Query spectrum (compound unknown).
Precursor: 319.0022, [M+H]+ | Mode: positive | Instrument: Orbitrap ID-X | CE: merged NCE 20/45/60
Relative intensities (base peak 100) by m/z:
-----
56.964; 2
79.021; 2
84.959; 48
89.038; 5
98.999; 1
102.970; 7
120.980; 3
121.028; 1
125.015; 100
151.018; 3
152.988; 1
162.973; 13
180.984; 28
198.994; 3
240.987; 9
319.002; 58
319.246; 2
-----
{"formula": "C11H6ClF3N4S", "groups": "benzene ring, trifluoromethyl, aryl chloride", "smiles": "FC(F)(F)c1nnc2sc(Cc3ccccc3Cl)nn12", "name": "6-(2-chlorobenzyl)-3-(trifluoromethyl)[1,2,4]triazolo[3,4-b][1,3,4]thiadiazole"}
